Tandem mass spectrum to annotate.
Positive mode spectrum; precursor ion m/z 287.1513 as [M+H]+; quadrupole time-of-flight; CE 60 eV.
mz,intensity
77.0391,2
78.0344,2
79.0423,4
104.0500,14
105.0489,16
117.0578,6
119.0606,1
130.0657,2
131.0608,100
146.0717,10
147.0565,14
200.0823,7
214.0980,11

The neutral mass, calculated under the [M+H]+ assumption, is 287.1513 - 1.0073 = 286.1440 Da.
Mass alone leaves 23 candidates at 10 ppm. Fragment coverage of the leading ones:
C8H18N10S +1.3 ppm, 82%
C15H18N4O2 +3.7 ppm, 91%
C12H22N4O2S -8.1 ppm, 24%
C10H16F2N8 -9.0 ppm, 75%
C8H15FN10O +9.1 ppm, 91%
Coverage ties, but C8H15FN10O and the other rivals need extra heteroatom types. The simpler C15H18N4O2 is right (+3.7 ppm; RDBE 9).
Fragments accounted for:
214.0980 C12H12N3O+, loss of C3H7NO
200.0823 C11H10N3O+, loss of C4H9NO
146.0717 C8H8N3+, loss of C7H11NO2
117.0578 C8H7N+, loss of C7H12N3O2
104.0500 C7H6N+, loss of C8H13N3O2
79.0423 C5H5N+, loss of C10H14N3O2
This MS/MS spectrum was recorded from C1CCC1(c1ccncc1)c1noc(C(C)(C)C(N)=O)n1, which has the formula C15H18N4O2.
